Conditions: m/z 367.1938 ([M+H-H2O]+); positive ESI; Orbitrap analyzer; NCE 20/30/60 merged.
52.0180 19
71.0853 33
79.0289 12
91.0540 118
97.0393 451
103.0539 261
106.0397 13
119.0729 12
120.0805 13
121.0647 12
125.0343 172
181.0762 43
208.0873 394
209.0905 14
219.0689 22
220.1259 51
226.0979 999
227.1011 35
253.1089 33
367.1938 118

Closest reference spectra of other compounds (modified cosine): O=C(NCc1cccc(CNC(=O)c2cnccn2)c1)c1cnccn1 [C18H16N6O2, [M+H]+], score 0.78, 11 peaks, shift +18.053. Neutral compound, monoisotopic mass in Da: 384.1969. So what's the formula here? C19H25BN4O4. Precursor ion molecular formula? C19H24BN4O3+. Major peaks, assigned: 226.0979 C13H12N3O+, 208.0873 C13H10N3+, 103.0539 C8H7+, 91.0540 C7H7+, 71.0853 C5H11+. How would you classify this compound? Carboxylic acids and derivatives / Amino acids, peptides, and analogues. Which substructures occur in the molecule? amide; benzene ring. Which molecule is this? Bortezomib. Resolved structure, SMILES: CC(C)CC(NC(=O)C(Cc1ccccc1)NC(=O)c1cnccn1)B(O)O.
